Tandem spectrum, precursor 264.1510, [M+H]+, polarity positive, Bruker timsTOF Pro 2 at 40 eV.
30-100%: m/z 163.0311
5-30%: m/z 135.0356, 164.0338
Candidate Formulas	C14H18FN3O (+1.3 ppm), C12H23FNO2P (-5.0 ppm), C17H17N3 (+5.6 ppm), C9H21N5O2S (+8.1 ppm); 10 CHNOPSFCl formulas within 10 ppm
Formula	C14H18FN3O
Precursor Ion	C14H19FN3O+
Groups	amide; pyridine; imidazole; aryl fluoride
Smiles	CCC(C)(CC)NC(=O)c1nc2ccccn2c1F
